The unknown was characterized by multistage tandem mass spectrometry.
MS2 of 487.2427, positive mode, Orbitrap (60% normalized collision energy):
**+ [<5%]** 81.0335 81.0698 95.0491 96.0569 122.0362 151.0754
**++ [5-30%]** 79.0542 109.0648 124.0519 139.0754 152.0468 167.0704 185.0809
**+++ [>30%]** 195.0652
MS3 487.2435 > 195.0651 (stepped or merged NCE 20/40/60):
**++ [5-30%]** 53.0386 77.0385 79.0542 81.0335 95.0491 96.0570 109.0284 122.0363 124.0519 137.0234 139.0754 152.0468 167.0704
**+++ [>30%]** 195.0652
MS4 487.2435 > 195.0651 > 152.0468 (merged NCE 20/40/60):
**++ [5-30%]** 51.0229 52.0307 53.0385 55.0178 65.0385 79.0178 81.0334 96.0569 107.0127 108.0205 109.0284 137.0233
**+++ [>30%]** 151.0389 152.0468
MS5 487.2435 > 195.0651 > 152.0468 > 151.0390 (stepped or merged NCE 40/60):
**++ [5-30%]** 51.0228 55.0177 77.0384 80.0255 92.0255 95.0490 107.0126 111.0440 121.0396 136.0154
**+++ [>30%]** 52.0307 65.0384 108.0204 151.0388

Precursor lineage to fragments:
C26H35N2O7+ -(C16H24N2O3)-> C10H11O4+ -(C2H3O)-> C8H8O3+ -(H)-> C8H7O3+
Question: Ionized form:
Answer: [M+H]+
Question: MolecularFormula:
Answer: C26H34N2O7
Question: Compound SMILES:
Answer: c1c(C(=O)N2CCC(C)(C(=O)NCc3cc(OC)cc(OC)c3)CC2)cc(OC)c(OC)c1OC
Question: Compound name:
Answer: N-[(3,5-DIMETHOXYPHENYL)METHYL]-4-METHYL-1-(3,4,5-TRIMETHOXYBENZOYL)PIPERIDINE-4-CARBOXAMIDE
